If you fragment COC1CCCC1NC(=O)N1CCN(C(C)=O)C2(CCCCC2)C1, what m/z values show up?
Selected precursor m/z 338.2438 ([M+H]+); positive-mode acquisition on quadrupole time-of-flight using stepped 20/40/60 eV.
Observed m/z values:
84.081 : 3 (C5H10N+) | 86.061 : 90 (C4H8NO+) | 87.056 : 4 (C3H7N2O+) | 95.086 : 11 (C7H11+) | 99.055 : 6 (C4H7N2O+) | 103.087 : 7 (C4H11N2O+) | 112.112 : 6 (C7H14N+) | 180.139 : 5 (C11H18NO+) | 181.135 : 4 (C10H17N2O+) | 197.165 : 100 (C11H21N2O+) | 306.218 : 5 (C17H28N3O2+) | 338.244 : 51 (C18H32N3O3+)
CCS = 183.1
